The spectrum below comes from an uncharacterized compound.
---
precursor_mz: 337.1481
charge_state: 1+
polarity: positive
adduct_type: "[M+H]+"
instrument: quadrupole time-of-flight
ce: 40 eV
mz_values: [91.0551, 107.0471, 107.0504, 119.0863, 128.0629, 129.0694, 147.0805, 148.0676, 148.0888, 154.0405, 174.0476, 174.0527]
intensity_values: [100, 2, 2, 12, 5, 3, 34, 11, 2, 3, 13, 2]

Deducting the [M+H]+ adduct from the precursor gives 337.1481 - 1.0073 = 336.1408 Da.
Elemental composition C16H18F2N4O2 (+3.1 ppm, RDBE 9), picked from 52 formulas within 10 ppm.
Candidate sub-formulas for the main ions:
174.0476 C6H6F2N3O+, loss of C10H13NO
148.0676 C5H8F2N3+, loss of C11H11NO2
147.0805 C10H11O+, loss of C6H8F2N4O
Note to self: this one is c12ccccc1C(C(C)NC(=O)Nc1ccn(CC(F)F)n1)CO2, C16H18F2N4O2.
